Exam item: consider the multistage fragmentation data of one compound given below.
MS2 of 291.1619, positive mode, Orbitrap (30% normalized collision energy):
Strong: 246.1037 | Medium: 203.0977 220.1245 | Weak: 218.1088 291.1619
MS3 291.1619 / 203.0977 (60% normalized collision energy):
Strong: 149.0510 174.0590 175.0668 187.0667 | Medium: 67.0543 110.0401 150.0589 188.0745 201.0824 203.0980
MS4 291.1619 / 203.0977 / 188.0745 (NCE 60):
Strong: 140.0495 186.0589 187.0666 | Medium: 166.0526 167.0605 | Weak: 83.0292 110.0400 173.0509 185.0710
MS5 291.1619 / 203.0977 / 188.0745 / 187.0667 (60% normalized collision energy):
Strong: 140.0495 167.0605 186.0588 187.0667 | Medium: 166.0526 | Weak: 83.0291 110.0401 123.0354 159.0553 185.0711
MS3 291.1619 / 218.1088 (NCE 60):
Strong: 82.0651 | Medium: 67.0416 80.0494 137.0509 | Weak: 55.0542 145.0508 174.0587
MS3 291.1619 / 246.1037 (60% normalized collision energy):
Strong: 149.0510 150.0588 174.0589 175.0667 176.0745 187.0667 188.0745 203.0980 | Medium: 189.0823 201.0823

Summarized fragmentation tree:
C15H20FN4O+, minus C3H8N2O gives C12H12FN2+, minus CH3 gives C11H9FN2+, minus H gives C11H8FN2+
C15H20FN4O+, minus C3H7NO gives C12H13FN3+
C15H20FN4O+, minus C2H7N gives C13H13FN3O+
{"adduct": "[M+H]+", "formula": "C15H19FN4O", "smiles": "CCNC(=O)N1CCC(c2nc3c(F)cccc3[nH]2)CC1"}
